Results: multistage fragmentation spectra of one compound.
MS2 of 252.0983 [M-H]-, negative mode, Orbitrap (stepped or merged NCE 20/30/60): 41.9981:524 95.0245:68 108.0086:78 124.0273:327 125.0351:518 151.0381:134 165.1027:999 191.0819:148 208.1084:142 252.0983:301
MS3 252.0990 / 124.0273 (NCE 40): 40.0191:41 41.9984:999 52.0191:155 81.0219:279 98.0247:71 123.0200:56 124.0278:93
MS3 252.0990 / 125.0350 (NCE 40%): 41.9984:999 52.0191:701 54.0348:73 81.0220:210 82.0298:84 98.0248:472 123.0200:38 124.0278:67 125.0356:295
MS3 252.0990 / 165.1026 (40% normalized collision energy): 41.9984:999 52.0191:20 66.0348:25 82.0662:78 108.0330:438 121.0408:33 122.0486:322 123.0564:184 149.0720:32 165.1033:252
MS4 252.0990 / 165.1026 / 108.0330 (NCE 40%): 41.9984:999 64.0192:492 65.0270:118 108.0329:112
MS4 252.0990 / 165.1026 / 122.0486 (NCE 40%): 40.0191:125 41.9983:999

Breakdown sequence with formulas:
C11H14N3O4-, minus C6H10NO2 gives C5H4N2O2-
C11H14N3O4-, minus C6H9NO2 gives C5H5N2O2-
1. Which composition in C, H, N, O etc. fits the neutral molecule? C11H15N3O4
2. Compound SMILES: CC(C)CC(NC(=O)c1ccc(=O)[nH]n1)C(=O)O
